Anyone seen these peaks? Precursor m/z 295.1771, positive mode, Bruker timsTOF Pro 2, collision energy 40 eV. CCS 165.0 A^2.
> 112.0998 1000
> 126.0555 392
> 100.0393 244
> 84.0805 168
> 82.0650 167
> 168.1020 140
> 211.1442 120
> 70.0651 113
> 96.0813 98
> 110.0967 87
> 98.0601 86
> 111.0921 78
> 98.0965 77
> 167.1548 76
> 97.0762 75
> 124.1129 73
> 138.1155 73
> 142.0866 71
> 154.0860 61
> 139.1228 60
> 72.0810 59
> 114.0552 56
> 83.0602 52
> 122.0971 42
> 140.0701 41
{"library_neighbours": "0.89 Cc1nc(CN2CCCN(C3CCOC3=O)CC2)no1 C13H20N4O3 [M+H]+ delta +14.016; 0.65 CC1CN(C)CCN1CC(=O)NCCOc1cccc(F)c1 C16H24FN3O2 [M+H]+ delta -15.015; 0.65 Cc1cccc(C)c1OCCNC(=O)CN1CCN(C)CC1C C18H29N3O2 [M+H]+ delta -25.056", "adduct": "[M+H]+", "formula": "C14H22N4O3", "name": "5-methyl-3-{4-[(5-methyl-1,2,4-oxadiazol-3-yl)methyl]-1,4-diazepan-1-yl}oxolan-2-one", "smiles": "Cc1nc(CN2CCCN(C3CC(C)OC3=O)CC2)no1"}
